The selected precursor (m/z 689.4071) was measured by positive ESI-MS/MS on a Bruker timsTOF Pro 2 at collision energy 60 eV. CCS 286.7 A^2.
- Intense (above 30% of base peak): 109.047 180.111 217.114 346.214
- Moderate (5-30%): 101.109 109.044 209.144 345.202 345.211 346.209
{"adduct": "[2M+H]+", "formula": "C19H25FN4O", "precursor_ion": "C38H51F2N8O2+", "diagnostic_ions": "109.044 = fluorobenzyl", "smiles": "C1(C)CN(Cc2ccc(F)cc2)CCN1C(=O)Cc1c(C)n[nH]c1C"}
